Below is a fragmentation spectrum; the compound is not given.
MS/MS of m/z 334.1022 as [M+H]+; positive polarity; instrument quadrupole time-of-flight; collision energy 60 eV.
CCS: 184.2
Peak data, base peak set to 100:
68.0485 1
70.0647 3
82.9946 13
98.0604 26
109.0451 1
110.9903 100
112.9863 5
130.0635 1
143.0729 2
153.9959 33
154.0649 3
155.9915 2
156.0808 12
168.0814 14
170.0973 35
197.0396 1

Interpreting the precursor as [M+H]+ gives M = 334.1022 - 1.0073, i.e. 333.0949 Da.
Mass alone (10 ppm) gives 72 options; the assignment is C16H16FN3O2S, error +0.6 ppm, RDBE 10.
Fragment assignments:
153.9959 C6H4NO2S+, loss of C10H13FN2
110.9903 C5H3OS+, loss of C11H14FN3O
98.0604 C5H8NO+, loss of C11H9FN2OS
82.9946 C4H3S+, loss of C12H14FN3O2
Which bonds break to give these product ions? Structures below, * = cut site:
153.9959 *C(=O)c1ccc(C(N)=O)s1
82.9946 *c1ccc(*)s1
It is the C16H16FN3O2S compound drawn as c1cc(C(=O)N2CCNCC2c2cccc(F)c2)sc1C(N)=O.
